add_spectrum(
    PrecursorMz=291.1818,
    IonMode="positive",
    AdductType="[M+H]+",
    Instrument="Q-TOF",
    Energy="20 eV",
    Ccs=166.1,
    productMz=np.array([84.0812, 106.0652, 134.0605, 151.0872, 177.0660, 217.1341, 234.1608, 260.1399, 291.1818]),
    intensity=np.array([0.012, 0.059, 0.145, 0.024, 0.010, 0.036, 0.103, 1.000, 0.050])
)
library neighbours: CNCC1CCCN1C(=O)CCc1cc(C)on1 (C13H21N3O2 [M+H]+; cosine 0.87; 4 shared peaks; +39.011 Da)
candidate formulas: C15H22N4O2 (+0.9 ppm), C8H22N10S (-1.5 ppm), C15H30OS2 (+2.5 ppm), C14H26O6 (+5.5 ppm), C13H21F3N4 (+9.3 ppm); 11 CHNOPSFCl formulas within 10 ppm
formula: C15H22N4O2
precursor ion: C15H23N4O2+
fragments: 260.1399 C14H18N3O2+, 234.1608 C13H20N3O+, 217.1341 C13H17N2O+, 134.0605 C8H8NO+, 106.0652 C7H8N+
groups: amide; urea; pyridine; piperidine
smiles: CNC(=O)NC1CCN(C(=O)c2ncc(C)cc2C)CC1
